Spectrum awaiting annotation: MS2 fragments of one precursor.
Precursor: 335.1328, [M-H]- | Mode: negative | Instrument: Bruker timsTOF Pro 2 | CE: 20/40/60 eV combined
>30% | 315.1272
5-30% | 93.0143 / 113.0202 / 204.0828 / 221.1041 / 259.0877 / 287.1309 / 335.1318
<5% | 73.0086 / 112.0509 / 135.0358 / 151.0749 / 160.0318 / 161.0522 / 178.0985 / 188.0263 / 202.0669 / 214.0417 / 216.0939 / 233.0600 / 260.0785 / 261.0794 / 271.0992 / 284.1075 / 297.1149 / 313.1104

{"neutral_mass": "336.1398", "precursor_ion": "C16H17F2N4O2-", "fragments": "315.1272 C16H16FN4O2-; 287.1309 C15H16FN4O-; 93.0143 C6H2F-", "neutral_losses": "FH (hydrogen fluoride) to 315.1272", "formula": "C16H18F2N4O2", "rdbe": "9", "groups": "amide, methoxy, benzene ring, piperidine, aryl fluoride", "name": "1-(2,5-difluorobenzoyl)-2-[3-(methoxymethyl)-1H-1,2,4-triazol-5-yl]piperidine", "smiles": "COCc1n[nH]c(C2CCCCN2C(=O)c2cc(F)ccc2F)n1"}
